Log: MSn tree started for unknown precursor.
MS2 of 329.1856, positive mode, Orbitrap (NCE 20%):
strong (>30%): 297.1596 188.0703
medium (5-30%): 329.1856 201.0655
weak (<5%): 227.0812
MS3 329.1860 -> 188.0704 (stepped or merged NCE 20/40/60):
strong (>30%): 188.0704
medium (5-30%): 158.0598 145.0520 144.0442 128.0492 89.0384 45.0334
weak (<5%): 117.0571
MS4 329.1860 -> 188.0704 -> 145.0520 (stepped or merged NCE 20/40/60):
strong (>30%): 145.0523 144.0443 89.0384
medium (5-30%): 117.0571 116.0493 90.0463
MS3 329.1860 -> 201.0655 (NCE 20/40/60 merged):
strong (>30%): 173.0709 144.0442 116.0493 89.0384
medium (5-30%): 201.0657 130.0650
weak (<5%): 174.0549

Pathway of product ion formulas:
C19H25N2O3+ -(C8H15NO)-> C11H10NO2+ -(C2H3O)-> C9H7NO+
C19H25N2O3+ -(C8H16O)-> C11H9N2O2+
What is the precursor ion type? [M+H]+. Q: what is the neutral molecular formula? C19H24N2O3. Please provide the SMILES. COC(=O)c1cn(CC(=O)N2C(C)CCCC2C)c2ccccc12.
